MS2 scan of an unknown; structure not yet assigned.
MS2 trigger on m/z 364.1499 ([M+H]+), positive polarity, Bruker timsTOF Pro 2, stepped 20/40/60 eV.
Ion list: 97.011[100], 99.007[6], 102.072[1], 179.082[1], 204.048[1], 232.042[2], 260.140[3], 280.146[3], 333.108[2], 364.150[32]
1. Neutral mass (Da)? 363.1417
2. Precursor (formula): C18H23FN3O2S+
3. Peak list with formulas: 280.146 C14H19FN3O2+, 260.140 C14H18N3O2+, 97.011 C5H5S+
4. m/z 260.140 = C14H18N3O2+
5. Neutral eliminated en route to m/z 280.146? C4H4S
6. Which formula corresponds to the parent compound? C18H22FN3O2S
7. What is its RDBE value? 9
8. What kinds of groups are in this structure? amide, tertiary amine, pyridine, pyrrolidine, thiophene
9. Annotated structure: CN(CC1CC(F)CN1Cc1cccs1)C(=O)c1ccn(C)c(=O)c1
